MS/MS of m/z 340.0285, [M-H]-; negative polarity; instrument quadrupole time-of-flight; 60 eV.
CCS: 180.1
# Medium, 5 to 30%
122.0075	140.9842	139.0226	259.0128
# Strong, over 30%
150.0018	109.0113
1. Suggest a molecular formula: C15H13F2NO2S2
2. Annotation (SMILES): c12cc(C(=O)Nc3ccc(SC(F)F)cc3)sc1CCOC2
